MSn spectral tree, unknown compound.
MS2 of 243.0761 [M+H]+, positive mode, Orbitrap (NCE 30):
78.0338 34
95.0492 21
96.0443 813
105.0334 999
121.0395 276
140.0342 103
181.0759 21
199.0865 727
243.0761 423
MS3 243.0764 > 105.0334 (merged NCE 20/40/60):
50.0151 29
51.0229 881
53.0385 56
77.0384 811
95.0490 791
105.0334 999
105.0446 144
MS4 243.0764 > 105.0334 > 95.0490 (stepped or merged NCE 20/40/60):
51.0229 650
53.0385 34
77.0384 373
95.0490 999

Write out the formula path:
C13H11N2O3+ -(C6H6N2O2)-> C7H5O+
Give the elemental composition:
C13H10N2O3
Resolved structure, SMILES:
O=C(Nc1cnccc1C(=O)O)c1ccccc1
